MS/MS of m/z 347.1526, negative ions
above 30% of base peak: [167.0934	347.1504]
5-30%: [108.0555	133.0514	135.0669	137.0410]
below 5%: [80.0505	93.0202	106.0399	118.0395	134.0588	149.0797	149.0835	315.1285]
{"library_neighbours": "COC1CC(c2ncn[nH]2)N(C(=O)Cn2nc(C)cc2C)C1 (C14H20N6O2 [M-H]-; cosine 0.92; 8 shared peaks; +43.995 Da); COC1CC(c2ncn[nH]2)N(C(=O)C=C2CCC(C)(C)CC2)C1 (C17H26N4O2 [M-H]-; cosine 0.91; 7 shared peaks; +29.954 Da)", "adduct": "[M-H]-", "candidate_formulas": "C17H21FN4O3 (+0.3 ppm), C12H24F4N4OS (-2.4 ppm), C17H26F2O3S (+8.1 ppm); 58 CHNOPSFCl formulas within 10 ppm", "formula": "C17H21FN4O3", "fragments": "315.1285 C16H16FN4O2-; 167.0934 C7H11N4O-; 137.0410 C8H6FO-; 135.0669 C6H7N4-; 133.0514 C6H5N4-; 108.0555 C5H6N3-; 106.0399 C5H4N3-", "groups": "amide, methoxy, benzene ring, pyrrolidine, aryl fluoride", "smiles": "COc1ccc(CCC(=O)N2CC(OC)CC2c2ncn[nH]2)cc1F", "instrument": "Bruker timsTOF Pro 2", "collision_energy": "stepped 20/40/60 eV", "ccs": "201.9"}
